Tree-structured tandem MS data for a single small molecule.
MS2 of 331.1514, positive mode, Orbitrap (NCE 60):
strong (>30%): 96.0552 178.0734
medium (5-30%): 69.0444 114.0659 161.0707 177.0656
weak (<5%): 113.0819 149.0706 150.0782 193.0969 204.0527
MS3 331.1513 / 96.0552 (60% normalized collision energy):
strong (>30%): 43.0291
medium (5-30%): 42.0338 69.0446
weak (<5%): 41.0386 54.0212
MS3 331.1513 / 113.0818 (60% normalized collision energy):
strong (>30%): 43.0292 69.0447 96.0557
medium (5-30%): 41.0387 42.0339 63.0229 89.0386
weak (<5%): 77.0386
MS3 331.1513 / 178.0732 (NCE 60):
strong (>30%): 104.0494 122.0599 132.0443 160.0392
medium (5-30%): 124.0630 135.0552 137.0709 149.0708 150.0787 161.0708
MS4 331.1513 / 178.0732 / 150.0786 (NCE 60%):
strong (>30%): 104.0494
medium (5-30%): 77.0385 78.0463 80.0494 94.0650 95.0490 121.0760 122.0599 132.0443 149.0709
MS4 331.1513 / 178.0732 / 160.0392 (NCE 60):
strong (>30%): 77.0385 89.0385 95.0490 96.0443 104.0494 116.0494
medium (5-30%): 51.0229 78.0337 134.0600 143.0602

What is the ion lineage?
C15H19N6O3+, minus C11H13N3O3 gives C4H6N3+
C15H19N6O3+, minus C11H10N2O3 gives C4H9N4+
{"adduct": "[M+H]+", "formula": "C15H18N6O3", "smiles": "c12cc(NC(=O)NCc3cnn(C)n3)c(OC)cc1CCC(=O)N2"}
